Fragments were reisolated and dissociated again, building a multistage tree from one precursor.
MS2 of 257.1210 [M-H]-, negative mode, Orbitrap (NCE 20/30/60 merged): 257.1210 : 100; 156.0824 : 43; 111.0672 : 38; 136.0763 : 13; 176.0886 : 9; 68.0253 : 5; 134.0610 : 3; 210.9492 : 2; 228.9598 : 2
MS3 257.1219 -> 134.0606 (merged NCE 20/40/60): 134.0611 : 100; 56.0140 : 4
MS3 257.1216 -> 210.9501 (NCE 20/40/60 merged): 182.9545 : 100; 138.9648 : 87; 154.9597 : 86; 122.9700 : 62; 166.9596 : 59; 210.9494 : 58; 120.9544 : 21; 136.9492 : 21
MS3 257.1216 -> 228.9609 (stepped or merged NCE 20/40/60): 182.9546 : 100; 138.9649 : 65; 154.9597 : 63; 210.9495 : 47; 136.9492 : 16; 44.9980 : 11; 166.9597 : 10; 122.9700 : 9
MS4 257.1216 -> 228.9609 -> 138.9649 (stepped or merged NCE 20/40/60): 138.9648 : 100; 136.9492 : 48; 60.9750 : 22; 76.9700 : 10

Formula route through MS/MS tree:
C11H15F2N4O- -(C3H7F2N3)-> C8H8NO-
{"formula": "C11H16F2N4O", "smiles": "CN(Cc1ncn[nH]1)C(=O)C1CCC(F)(F)CC1"}
